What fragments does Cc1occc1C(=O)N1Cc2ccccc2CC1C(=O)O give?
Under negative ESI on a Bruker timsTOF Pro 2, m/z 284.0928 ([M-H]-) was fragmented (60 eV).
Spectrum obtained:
major, >30%: 108.046 / 115.055 / 194.062
moderate, 5-30%: 81.034 / 94.030 / 116.050 / 128.051 / 130.065 / 153.059 / 153.071 / 154.066 / 155.087 / 180.084 / 181.053 / 182.059 / 192.083
